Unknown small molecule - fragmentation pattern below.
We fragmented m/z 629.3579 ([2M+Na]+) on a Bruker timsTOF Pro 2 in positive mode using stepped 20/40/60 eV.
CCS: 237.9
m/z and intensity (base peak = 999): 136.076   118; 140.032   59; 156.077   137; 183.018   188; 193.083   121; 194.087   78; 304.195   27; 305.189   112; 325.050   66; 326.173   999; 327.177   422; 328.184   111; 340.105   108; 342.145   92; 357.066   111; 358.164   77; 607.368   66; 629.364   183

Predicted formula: C18H25NO3
Connectivity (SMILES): N1(C(=O)C(C)(CC(=O)O)CC(C)C)CCC1c1ccccc1
